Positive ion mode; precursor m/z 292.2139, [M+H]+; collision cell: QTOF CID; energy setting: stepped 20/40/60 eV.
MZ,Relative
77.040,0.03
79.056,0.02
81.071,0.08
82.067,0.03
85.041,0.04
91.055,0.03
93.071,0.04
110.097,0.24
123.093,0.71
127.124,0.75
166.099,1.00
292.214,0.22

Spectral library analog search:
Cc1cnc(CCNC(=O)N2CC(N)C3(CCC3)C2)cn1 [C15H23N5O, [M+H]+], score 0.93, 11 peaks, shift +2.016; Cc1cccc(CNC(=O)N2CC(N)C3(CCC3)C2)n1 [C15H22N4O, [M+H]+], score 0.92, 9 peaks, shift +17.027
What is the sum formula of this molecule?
C15H25N5O
PRECURSOR_FORMULA:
C15H26N5O+
What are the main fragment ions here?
166.099 C8H12N3O+, 127.124 C7H15N2+, 123.093 C7H11N2+, 110.097 C7H12N+, 81.071 C6H9+
Structural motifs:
primary amine; urea; pyrrolidine; pyrazole
Tentative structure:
Cc1cc(CCNC(=O)N2CC(N)C3(CCC3)C2)nn1C
